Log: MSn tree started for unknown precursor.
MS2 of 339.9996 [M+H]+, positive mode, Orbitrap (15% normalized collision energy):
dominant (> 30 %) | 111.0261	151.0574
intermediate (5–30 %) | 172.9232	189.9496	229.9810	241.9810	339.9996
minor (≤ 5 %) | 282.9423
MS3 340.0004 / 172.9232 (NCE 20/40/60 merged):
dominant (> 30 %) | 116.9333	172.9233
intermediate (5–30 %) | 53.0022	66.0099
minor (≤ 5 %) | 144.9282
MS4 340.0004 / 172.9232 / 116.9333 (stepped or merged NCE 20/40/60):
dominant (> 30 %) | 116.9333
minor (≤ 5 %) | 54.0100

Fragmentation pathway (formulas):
C14H15BrNO2S+, minus C9H13NS gives C5H2BrO2+, minus C2O2 gives C3H2Br+
1. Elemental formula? C14H14BrNO2S
2. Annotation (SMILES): O=C(c1ccc(Br)o1)N(CCc1cccs1)C1CC1
